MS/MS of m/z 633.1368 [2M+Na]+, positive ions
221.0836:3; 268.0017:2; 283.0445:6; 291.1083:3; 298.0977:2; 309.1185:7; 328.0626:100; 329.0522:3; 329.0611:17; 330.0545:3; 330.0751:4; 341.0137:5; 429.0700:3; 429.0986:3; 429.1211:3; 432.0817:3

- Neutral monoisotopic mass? 305.0733
- MolecularFormula: C12H16FNO5S
- Annotate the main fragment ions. 328.0626 C12H16FNNaO5S+
- Best-matching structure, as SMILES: O(C)c1ccc(S(=O)(=O)N(C)C(C)C(=O)O)c(C)c1F
- MS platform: Bruker timsTOF Pro 2
- Energy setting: 20/40/60 eV combined
- Collision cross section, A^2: 240.3
